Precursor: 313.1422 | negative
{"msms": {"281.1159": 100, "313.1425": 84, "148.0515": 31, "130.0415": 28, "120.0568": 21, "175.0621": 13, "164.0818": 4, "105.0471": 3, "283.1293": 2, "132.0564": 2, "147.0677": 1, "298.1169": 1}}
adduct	[M-H]-
candidate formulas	C12H27FN2O2S2 (-1.0 ppm), C15H18N6O2 (+1.1 ppm), C14H28ClFO2S (+3.9 ppm), C20H20F2O (+4.0 ppm); 38 CHNOPSFCl formulas within 10 ppm
formula	C15H18N6O2
precursor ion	C15H17N6O2-
fragments	281.1159 C14H13N6O-; 148.0515 C7H6N3O-; 130.0415 C7H4N3-
groups	amide, methoxy, nitrile, pyrrolidine
smiles	N#Cc1cc(C(=O)N2CC(OC)CC2c2nc(C)n[nH]2)n(C)c1
instrument	Bruker timsTOF Pro 2
collision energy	20 eV
ccs	174.5
